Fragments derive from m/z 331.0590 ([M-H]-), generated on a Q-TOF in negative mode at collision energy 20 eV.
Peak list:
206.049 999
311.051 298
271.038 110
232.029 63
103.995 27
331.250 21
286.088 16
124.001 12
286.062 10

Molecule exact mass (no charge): 332.0652. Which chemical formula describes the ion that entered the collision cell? C13H11ClF3N4O-. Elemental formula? C13H12ClF3N4O. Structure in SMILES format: Cc1cn(-c2ccc(Cl)cc2)nc1NC(=O)NCC(F)(F)F.
